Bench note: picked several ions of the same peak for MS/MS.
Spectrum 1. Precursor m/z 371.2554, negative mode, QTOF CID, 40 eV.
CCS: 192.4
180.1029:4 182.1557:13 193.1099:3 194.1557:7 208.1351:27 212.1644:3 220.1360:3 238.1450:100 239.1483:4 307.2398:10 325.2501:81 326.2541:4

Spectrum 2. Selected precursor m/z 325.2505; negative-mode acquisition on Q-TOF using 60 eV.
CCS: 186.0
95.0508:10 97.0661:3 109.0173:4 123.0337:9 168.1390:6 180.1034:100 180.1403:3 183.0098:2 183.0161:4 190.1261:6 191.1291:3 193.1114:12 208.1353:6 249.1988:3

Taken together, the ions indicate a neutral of 326.2572 from 371.2554 as [M+HCOO]-, 326.2578 from 325.2505 as [M-H]-.
1. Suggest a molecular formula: C18H34N2O3
2. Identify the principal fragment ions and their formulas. from the [M+HCOO]- precursor, 325.2501 C18H33N2O3-; 307.2398 C18H31N2O2-; 238.1450 C13H20NO3-; 208.1351 C12H18NO2-; 182.1557 C11H20NO-
3. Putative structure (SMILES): CC(C)(C)CNC(=O)CC1(C(=O)NCC(C)(C)C)CCOCC1
